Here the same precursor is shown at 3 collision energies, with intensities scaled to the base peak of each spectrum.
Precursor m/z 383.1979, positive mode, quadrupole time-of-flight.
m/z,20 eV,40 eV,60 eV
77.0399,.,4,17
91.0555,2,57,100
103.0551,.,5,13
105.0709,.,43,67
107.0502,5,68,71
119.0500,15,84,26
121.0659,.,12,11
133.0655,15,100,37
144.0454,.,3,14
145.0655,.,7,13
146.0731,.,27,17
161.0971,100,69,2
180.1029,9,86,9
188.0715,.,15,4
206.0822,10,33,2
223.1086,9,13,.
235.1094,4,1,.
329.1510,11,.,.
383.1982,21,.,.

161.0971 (C11H13O+) rules the low-energy spectrum, and 91.0555 (C7H7+) rules the high-energy one.
{"adduct": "[M+H]+", "formula": "C22H26N2O4", "smiles": "N(Cc1ccccc1OC1CCC1)C(=O)N1CCOC(c2cccc(O)c2)C1"}
